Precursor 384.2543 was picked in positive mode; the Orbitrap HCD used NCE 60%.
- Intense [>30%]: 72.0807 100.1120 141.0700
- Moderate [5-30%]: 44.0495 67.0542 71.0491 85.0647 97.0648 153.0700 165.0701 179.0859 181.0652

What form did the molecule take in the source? [M+H]+
Computed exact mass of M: 383.2460
Which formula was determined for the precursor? C24H34NO3+
Which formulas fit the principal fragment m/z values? 141.0700 C11H9+; 100.1120 C6H14N+; 72.0807 C4H10N+
Formula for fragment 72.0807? C4H10N+
Precursor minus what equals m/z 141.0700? C13H25NO3
Molecular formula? C24H33NO3
IHD? 9
Likely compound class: Benzenoids / Naphthalenes
List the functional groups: ester, tertiary amine, benzene ring
Canonical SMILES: CCN(CC)CCOC(=O)C(Cc1cccc2ccccc12)CC1CCCO1
Can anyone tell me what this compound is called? nafronyl
